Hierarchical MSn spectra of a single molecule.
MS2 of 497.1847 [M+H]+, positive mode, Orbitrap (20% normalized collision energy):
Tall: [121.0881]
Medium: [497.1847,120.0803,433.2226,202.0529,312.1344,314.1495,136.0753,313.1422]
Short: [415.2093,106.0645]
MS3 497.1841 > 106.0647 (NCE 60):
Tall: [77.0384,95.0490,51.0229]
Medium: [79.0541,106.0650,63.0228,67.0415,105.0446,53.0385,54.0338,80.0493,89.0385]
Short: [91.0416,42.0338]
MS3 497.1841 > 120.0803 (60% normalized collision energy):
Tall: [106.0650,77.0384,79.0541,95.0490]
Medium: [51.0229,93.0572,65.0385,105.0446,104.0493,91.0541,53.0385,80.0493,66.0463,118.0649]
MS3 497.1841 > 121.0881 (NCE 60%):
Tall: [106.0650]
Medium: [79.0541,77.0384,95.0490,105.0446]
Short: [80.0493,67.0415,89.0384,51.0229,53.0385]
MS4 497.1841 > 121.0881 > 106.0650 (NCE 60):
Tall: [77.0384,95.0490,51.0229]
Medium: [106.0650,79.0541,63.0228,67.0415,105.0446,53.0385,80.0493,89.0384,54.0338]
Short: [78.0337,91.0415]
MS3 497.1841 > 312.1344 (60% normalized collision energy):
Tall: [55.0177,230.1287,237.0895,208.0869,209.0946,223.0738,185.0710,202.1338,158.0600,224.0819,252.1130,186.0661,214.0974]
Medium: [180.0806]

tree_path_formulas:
C25H29N4O5S+ -(C18H21N3O5S)-> C7H8N+
C25H29N4O5S+ -(C17H19N3O5S)-> C8H10N+
C25H29N4O5S+ -(C17H18N3O5S)-> C8H11N+ -(CH3)-> C7H8N+
C25H29N4O5S+ -(C8H11NO2S)-> C17H18N3O3+
What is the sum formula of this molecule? C25H28N4O5S
Candidate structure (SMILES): CCCc1nn2c(c1-c1ccc(OC)c(S(=O)(=O)Nc3ccc(CC)cc3)c1)NC(=O)CCC2=O
